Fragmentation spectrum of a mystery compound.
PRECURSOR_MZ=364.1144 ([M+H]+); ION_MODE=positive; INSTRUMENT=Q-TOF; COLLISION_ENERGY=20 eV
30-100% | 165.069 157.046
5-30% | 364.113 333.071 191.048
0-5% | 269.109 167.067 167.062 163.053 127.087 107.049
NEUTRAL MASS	363.1064
PRECURSOR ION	C14H20F2N3O4S+
FRAGMENTS	333.071 C13H15F2N2O4S+; 269.109 C13H15F2N2O2+; 191.048 C6H11N2O3S+; 165.069 C5H13N2O2S+; 163.053 C5H11N2O2S+; 157.046 C8H7F2O+; 107.049 C7H7O+
DIAGNOSTIC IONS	107.049 = hydroxybenzyl
FORMULA	C14H19F2N3O4S
GROUPS	sulfonamide; urea; benzene ring; pyrrolidine
SMILES	CNS(=O)(=O)C1CCN(C(=O)NCc2ccc(OC(F)F)cc2)C1
